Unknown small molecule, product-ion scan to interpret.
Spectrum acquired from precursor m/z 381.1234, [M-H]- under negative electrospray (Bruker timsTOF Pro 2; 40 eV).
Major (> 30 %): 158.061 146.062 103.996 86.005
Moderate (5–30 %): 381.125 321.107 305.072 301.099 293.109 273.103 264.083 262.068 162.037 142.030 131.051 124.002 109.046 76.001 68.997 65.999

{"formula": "C19H18F4N2O2", "smiles": "CN(Cc1ccc(C(=O)NCC(F)(F)F)cc1)C(=O)Cc1ccccc1F"}
